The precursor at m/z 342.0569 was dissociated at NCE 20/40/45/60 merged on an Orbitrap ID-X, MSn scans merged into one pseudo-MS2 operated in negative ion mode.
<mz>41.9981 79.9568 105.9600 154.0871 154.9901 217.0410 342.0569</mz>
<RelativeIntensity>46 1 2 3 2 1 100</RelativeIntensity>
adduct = [M-H]-
candidate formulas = C8H17F3NO8P (-0.6 ppm), C15H18ClNO4S (-1.0 ppm), C8H14F5N3O4S (+4.8 ppm); 52 CHNOPSFCl formulas within 5 ppm
formula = C15H18ClNO4S
fragments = 41.9981 CNO-
smiles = C1CC2OC1CC2(C)C(=O)NS(=O)(=O)Cc1cccc(Cl)c1
